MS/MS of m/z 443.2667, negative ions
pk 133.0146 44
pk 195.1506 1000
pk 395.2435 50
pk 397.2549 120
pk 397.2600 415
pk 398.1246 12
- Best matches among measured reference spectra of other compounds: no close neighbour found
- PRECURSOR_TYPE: [M+HCOO]-
- Monoisotopic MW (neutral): 398.2682
- Formula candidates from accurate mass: C23H34N4O2 (+0.8 ppm), C22H39ClN2O2 (-3.8 ppm), C18H40ClFN4S (+9.7 ppm); 38 CHNOPSFCl formulas within 10 ppm
- Neutral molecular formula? C23H34N4O2
- Determine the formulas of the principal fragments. 397.2600 C23H33N4O2-; 195.1506 C11H19N2O-
- Deduced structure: CC(=O)N1CCN(C(=O)NCCN2c3ccccc3CC2C)CC12CCCCC2
- Instrument: Bruker timsTOF Pro 2
- Which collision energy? stepped 20/40/60 eV
- CCS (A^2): 209.8
